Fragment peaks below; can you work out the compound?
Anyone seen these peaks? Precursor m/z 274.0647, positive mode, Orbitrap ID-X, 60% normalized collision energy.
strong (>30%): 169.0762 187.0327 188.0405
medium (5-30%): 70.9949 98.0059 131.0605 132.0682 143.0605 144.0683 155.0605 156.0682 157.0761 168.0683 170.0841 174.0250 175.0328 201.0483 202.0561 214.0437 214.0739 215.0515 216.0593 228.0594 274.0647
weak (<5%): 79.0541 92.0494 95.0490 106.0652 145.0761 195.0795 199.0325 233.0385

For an [M+H]+ ion, the uncharged species has mass 274.0647 - 1.0073 = 273.0574 Da.
Entry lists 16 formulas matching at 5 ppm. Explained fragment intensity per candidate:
C7H10F3N3O5 +0.6 ppm, 53%
C13H11N3O2S +0.8 ppm, 100%
C12H13ClFNO3 +2.3 ppm, 48%
The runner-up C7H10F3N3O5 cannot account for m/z 98.0059, which C13H11N3O2S explains as C4H4NS+.
We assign C13H11N3O2S, which fits the MS/MS peaks best (+0.8 ppm; RDBE = 10).
Candidate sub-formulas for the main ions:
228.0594 C12H10N3S+, loss of formic acid (or H2O + CO) (CH2O2)
216.0593 C11H10N3S+, loss of C2H2O2
214.0437 C11H8N3S+, loss of acetic acid (C2H4O2)
143.0605 C9H7N2+, loss of C4H5NO2S
132.0682 C8H8N2+, loss of C5H4NO2S
131.0605 C8H7N2+, loss of C5H5NO2S
98.0059 C4H4NS+, loss of C9H8N2O2
Matched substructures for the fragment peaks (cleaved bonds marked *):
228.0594 *Cn1c(-c2scnc2C)nc2ccccc21
216.0593 *n1c(-c2scnc2C)nc2ccccc21
214.0437 *n1c(-c2scnc2C)nc2ccccc21
132.0682 *Cn1c(*)nc2ccccc21
Assigned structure Cc1ncsc1-c1nc2ccccc2n1CC(=O)O; molecular formula C13H11N3O2S.
